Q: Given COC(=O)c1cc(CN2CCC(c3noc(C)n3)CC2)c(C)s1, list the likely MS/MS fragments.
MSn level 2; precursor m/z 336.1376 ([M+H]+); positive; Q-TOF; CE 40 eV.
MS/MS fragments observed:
169.0324|100 "C8H9O2S+" / 141.0373|10 "C7H9OS+" / 137.0060|6 "C7H5OS+" / 109.0112|3 "C6H5S+"
